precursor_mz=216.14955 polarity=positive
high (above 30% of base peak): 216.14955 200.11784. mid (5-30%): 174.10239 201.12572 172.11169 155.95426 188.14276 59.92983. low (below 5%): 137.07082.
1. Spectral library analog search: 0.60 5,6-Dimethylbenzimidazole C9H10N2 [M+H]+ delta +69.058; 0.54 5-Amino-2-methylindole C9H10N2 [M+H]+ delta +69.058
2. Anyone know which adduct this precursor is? [M+H-2H2O]+
3. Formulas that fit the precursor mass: C13H21N3O2 (+0.1 ppm), C8H22ClN7 (+3.5 ppm), C10H22FN3O3 (-4.4 ppm)
4. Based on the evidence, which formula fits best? C13H21N3O2
5. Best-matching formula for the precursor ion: C13H18N3+
6. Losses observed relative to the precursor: CH3 (a methyl radical) to 201.12572
7. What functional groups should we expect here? ester; methoxy
8. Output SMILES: n1nc(CC(C)(C)C)n2c1CC(C(=O)OC)CC2
9. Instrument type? Orbitrap ID-X
10. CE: merged NCE 20/45/60
